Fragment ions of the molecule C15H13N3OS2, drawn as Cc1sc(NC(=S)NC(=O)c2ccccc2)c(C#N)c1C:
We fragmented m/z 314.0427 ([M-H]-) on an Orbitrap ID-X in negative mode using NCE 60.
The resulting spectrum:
41.9980; 772 <CNO-> / 57.9751; 106 <CNS-> /
120.0447; 339 <C7H6NO-> / 124.0219; 999 <C6H6NS-> /
137.0059; 51 / 150.0248; 38 <C7H6N2S-> /
151.0327; 30 <C7H7N2S-> / 176.0278; 105
